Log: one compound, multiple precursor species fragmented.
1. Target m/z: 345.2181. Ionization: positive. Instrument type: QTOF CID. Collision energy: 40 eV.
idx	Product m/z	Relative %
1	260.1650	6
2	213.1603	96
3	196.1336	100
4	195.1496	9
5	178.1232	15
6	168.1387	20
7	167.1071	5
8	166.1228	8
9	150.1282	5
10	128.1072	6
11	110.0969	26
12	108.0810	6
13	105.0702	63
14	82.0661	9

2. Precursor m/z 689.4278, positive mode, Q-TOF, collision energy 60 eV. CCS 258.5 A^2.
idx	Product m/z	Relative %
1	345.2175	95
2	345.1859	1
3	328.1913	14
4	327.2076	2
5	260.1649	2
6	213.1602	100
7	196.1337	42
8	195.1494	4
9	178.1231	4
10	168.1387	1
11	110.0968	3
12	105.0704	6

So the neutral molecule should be 344.2108 from 345.2181 as [M+H]+, 344.2103 from 689.4278 as [2M+H]+.
So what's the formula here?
C20H28N2O3
Key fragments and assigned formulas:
from the [2M+H]+ precursor, 345.2175 C20H29N2O3+; 328.1913 C20H26NO3+; 213.1602 C11H21N2O2+; 196.1337 C11H18NO2+; 105.0704 C8H9+
Structure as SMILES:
Cc1cccc(CC(=O)N2CCC(CC3OCCC3C(N)=O)CC2)c1
